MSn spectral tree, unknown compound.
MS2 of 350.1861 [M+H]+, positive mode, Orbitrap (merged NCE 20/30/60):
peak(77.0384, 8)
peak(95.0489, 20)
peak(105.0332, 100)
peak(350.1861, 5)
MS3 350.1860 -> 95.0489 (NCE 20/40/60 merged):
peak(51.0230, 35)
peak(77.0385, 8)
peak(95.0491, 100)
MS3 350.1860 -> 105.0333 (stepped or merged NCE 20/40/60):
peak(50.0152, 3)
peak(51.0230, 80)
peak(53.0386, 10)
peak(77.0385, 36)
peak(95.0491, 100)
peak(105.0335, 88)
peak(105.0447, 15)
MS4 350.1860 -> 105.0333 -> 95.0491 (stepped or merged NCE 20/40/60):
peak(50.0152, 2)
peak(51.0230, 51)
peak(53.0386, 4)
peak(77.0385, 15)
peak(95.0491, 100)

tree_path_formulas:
C21H24N3O2+ -(C14H19N3O)-> C7H5O+
Question: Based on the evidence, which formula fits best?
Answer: C21H23N3O2
Question: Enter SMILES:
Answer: CCCCCCn1c(O)c(N=NC(=O)c2ccccc2)c2ccccc21
